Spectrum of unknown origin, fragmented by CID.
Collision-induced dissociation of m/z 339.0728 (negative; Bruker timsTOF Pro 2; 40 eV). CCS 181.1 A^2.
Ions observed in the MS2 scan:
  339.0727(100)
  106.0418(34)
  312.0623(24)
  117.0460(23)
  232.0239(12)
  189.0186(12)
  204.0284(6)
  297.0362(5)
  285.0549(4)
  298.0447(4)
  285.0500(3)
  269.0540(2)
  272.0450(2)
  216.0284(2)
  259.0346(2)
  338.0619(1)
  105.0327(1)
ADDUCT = [M-H]-
FORMULA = C17H13FN4OS
SMILES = Cc1sc2nc(Cc3cnc[nH]3)[nH]c(=O)c2c1-c1ccc(F)cc1
